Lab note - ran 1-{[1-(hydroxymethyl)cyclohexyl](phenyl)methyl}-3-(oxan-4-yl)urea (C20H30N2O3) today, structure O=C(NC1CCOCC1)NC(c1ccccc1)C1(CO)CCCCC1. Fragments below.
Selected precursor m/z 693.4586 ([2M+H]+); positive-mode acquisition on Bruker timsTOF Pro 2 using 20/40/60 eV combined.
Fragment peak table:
>30%: 145.0976 347.2338. 5-30%: 102.0920 117.0705 143.0861 185.1330. <5%: 129.0705 203.1436 220.1701.
